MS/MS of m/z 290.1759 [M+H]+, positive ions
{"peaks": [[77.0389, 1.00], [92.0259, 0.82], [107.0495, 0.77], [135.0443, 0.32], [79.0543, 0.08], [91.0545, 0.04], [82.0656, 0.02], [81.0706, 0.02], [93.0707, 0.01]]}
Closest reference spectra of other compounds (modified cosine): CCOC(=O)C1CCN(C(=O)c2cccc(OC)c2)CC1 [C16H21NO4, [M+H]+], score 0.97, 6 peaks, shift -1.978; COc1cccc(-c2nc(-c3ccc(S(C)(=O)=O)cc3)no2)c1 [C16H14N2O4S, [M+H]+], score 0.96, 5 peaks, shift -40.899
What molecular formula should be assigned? C17H23NO3
Which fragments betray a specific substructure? 135.0443 = methylenedioxybenzyl or methoxybenzoyl, 77.0389 = phenyl
How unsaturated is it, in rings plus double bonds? 7
Key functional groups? amide; methoxy; benzene ring; piperidine
Best-matching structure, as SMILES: COc1cccc(C(=O)N2CCC(C3CCOC3)CC2)c1
Which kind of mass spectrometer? Bruker timsTOF Pro 2
Collision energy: 60 eV
CCS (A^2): 173.0
